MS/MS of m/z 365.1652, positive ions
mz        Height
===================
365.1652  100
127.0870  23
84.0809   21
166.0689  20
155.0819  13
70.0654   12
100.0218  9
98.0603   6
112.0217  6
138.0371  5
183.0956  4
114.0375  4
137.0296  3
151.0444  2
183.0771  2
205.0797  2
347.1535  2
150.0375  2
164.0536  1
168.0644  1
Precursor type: [M+H]+. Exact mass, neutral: 364.1569. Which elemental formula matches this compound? C17H24N4O3S. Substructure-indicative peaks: 84.0809 = tetrahydropyridinium (piperidine type). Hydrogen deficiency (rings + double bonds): 8. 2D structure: CCC1(C)NC(=O)N(CC(=O)N2CCCCC2c2nc(C)cs2)C1=O. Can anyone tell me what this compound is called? 5-ethyl-5-methyl-3-{2-[2-(4-methyl-1,3-thiazol-2-yl)piperidin-1-yl]-2-oxoethyl}imidazolidine-2,4-dione. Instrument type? Bruker timsTOF Pro 2. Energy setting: 20/40/60 eV combined. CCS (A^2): 183.1.
